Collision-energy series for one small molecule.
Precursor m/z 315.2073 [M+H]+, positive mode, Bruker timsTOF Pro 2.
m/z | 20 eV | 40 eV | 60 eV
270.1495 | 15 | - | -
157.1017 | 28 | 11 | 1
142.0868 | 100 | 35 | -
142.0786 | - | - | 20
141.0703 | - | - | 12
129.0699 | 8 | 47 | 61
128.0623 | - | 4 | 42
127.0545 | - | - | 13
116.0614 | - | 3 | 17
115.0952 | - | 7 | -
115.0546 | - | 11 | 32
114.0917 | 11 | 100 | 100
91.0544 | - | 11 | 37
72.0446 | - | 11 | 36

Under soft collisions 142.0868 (C7H12NO2+) leads; under hard collisions 114.0917 (C6H12NO+) leads.
1. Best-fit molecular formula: C19H26N2O2
2. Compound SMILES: CCNC(=O)CCCC(=O)N1CC2(CCC2)C1c1ccccc1
